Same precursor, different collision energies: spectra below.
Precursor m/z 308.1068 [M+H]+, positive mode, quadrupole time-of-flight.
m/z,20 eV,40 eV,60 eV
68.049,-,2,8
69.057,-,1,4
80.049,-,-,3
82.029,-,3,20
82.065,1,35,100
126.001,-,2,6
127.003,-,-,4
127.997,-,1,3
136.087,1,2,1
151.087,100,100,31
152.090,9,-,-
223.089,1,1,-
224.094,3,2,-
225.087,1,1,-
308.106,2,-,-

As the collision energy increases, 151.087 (C8H11N2O+) gives way to 82.065 (C5H8N+) as the dominant ion.
Annotated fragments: 151.087 C8H11N2O+; 82.065 C5H8N+; 82.029 C4H4NO+. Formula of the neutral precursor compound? C14H17N3O3S. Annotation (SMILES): N1(Cc2ccon2)CCCC1c1nc(C(=O)OCC)cs1.
